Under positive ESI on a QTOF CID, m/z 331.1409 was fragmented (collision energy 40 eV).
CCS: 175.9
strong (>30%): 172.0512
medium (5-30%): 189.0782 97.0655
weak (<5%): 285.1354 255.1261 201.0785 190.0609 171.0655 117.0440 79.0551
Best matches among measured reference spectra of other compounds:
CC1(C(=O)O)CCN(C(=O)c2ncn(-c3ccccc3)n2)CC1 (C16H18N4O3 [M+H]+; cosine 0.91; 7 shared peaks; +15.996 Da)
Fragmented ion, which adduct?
[M+H]+
Which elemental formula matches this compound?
C16H18N4O4
Please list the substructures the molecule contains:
carboxylic acid, amide, benzene ring
Proposed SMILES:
O=C(NC(C(=O)O)C1CCCOC1)c1ncn(-c2ccccc2)n1
Name:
2-(oxan-3-yl)-2-[(1-phenyl-1H-1,2,4-triazol-3-yl)formamido]acetic acid
